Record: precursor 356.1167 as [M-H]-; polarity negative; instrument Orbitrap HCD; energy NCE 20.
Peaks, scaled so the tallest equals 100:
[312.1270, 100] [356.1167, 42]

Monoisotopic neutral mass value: 357.1246
What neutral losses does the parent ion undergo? CO2 (carbon dioxide) to 312.1270
Which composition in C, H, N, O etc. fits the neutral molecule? C16H23NO6S
Number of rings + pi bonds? 6
What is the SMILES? COCCOc1ccc(S(=O)(=O)N2CCCC(C(=O)O)C2)cc1C
